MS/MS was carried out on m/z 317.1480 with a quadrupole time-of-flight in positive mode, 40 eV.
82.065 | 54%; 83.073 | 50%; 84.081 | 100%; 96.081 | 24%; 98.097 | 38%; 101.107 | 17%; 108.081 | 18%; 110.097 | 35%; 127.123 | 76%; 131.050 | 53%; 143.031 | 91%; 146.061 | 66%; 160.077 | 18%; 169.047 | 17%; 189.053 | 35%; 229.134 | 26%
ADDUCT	[M+H]+
FORMULA	C15H19F3N2O2
RDBE	6
NAME	1-[3-(aminomethyl)pyrrolidin-1-yl]-2-[2-(trifluoromethyl)phenoxy]propan-1-one
SMILES	c1ccc(C(F)(F)F)c(OC(C)C(=O)N2CCC(CN)C2)c1
